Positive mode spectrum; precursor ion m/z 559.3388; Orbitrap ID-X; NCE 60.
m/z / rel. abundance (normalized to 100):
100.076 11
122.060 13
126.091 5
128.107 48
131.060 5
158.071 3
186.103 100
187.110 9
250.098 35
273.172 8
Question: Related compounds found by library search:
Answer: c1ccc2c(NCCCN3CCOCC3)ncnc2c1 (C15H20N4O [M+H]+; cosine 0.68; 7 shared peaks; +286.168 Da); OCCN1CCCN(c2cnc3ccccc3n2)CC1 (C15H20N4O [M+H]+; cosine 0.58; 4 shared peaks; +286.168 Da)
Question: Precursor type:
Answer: [M+H]+
Question: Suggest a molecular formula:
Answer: C32H42N6O3
Question: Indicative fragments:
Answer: 100.076 = methylene-morpholinium
Question: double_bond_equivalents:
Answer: 15
Question: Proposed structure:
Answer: c1(Cn2c(NCCCN3CCOCC3)nc3ccc(CNc4cc(C)ccc4CCCO)cc32)nc(C)ccc1O
